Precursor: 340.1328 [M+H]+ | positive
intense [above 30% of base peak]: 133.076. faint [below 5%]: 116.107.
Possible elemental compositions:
C15H21N3O4S (+0.7 ppm), C18H17F4NO (+2.6 ppm), C18H20F3NS (-3.9 ppm), C10H21F4N3O3S (+4.6 ppm); 32 CHNOPSFCl formulas within 5 ppm
Formula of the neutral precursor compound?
C15H21N3O4S
Molecular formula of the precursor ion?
C15H22N3O4S+
Suggested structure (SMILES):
O1C(C)CN(C(=O)CN2c3ccccc3N(C)S2(=O)=O)CC1C
Which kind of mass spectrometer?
Orbitrap ID-X
Energy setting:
NCE 30%
